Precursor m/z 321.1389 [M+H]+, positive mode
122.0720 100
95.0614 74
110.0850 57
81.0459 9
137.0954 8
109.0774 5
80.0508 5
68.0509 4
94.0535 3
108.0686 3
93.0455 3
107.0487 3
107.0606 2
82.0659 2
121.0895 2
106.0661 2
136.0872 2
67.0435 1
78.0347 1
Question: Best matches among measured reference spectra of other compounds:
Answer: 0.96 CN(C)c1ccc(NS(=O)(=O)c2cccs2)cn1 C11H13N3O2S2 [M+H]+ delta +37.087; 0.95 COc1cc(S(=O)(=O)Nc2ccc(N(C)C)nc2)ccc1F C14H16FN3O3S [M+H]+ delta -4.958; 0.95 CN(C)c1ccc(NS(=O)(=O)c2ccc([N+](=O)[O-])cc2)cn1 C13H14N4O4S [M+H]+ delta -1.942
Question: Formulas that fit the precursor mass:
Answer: C15H20N4O2S (+2.9 ppm), C8H20F3N6O2P (-6.6 ppm), C10H20F4N4OS (+7.0 ppm), C18H22FO2P (-7.9 ppm), C14H25Cl2F3 (+9.6 ppm); 49 CHNOPSFCl formulas within 10 ppm
Question: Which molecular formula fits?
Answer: C15H20N4O2S
Question: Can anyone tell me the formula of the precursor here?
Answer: C15H21N4O2S+
Question: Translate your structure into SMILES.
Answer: N(C)(C)c1ccc(NS(=O)(=O)c2cccc(N(C)C)c2)cn1
Question: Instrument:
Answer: Bruker timsTOF Pro 2
Question: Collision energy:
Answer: 60 eV
Question: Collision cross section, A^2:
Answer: 180.7
